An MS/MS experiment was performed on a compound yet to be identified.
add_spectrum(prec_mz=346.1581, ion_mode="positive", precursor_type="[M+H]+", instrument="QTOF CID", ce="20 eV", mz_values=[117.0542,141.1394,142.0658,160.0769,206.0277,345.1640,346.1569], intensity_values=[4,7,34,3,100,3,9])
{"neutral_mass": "345.1511", "precursor_ion": "C18H24N3O2S+", "fragments": "206.0277 C10H8NO2S+, 142.0658 C10H8N+, 141.1394 C8H17N2+", "formula": "C18H23N3O2S", "rdbe": "9", "groups": "tertiary amine, sulfonamide, benzene ring, pyridine, piperazine, pyrrolidine", "name": "8-[({3-methyl-octahydropyrrolo[1,2-a]pyrazin-2-yl}sulfonyl)methyl]quinoline", "smiles": "C(c1cccc2cccnc12)S(=O)(=O)N1CC2CCCN2CC1C"}
